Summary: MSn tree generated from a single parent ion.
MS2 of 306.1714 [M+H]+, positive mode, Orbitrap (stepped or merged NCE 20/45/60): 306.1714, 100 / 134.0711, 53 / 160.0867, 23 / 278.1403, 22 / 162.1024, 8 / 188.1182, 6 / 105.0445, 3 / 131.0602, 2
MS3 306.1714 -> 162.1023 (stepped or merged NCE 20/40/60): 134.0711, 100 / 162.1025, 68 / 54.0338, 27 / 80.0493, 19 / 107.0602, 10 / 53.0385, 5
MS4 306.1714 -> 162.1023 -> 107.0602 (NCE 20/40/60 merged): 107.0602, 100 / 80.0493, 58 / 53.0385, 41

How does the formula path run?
C18H20N5+ -(C9H8N2)-> C9H12N3+ -(C3H5N)-> C6H7N2+
1. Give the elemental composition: C18H19N5
2. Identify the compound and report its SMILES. c1ccc2c(c1)ncn2C1CN(c2cc(C3CCC3)ncn2)C1
